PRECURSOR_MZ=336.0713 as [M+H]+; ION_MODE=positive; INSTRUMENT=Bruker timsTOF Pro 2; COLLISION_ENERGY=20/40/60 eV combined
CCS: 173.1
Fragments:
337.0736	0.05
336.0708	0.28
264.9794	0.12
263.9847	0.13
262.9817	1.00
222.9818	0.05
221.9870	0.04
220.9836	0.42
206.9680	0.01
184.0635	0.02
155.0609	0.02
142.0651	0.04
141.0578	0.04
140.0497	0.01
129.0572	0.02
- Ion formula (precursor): C15H19BrN3O+
- Molecular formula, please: C15H18BrN3O
- Groups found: urea; benzene ring; pyridine; aryl bromide
- Write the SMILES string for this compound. C(NC(=O)N(CC)CC)c1cc2cccnc2cc1Br
